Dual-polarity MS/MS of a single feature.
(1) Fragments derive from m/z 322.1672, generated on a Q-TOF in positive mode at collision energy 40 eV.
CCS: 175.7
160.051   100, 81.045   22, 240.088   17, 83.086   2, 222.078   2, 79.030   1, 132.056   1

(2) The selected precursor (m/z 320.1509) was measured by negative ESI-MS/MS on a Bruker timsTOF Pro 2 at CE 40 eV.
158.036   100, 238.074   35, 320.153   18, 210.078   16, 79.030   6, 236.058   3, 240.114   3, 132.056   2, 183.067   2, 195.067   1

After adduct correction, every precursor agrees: 321.1599 from 322.1672 as [M+H]+; 321.1582 from 320.1509 as [M-H]-.
MolecularFormula: C18H19N5O
Product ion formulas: from the [M-H]- precursor, 238.074 C12H8N5O-; 236.058 C12H6N5O-; 210.078 C11H8N5-; 158.036 C8H4N3O-; 79.030 C4H3N2-
Annotated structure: O=C(Nc1nc2ccccc2n1C1CCCCC1)c1ccncn1
